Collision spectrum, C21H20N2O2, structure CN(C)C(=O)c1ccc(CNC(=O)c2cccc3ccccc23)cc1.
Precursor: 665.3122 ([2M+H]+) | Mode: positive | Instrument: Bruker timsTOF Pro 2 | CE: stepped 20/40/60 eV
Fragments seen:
intense (above 30% of base peak): 162.0914; 333.1602
CCS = 252.0
